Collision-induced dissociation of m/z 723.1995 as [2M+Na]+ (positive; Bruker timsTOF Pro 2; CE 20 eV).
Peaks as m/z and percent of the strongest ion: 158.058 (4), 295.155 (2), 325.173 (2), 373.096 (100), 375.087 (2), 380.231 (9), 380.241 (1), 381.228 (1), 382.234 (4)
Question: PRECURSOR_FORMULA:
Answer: C30H36N8NaO8S2+
Question: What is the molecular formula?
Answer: C15H18N4O4S
Question: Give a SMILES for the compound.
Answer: c1(C)c(S(=O)(=O)N2CCCC2(C)C(=O)O)cnn1-c1ccccn1
Question: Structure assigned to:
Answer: 2-methyl-1-{[5-methyl-1-(pyridin-2-yl)-1H-pyrazol-4-yl]sulfonyl}pyrrolidine-2-carboxylic acid
